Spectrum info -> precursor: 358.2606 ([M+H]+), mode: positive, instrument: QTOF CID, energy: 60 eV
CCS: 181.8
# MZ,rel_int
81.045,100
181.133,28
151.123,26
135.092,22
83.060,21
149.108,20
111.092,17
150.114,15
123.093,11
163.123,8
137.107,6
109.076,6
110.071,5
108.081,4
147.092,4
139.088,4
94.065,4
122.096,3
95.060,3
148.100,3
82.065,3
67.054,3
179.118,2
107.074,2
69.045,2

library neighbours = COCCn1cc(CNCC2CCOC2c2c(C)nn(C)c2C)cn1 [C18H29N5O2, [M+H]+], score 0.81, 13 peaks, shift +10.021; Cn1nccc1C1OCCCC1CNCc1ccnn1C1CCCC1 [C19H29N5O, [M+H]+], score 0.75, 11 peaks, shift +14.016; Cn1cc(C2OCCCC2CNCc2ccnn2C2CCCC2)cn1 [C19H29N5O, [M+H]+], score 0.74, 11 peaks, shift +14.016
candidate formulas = C20H31N5O (+1.3 ppm), C18H36N3O2P (-3.3 ppm), C14H33F2N5O3 (-5.1 ppm), C17H35N5OS (-8.1 ppm), C12H32FN7O4 (+9.4 ppm); 12 CHNOPSFCl formulas within 10 ppm
formula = C20H31N5O
smiles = Cc1nn(C)c(C)c1C1OCCC1CNCc1ccnn1C1CCCC1
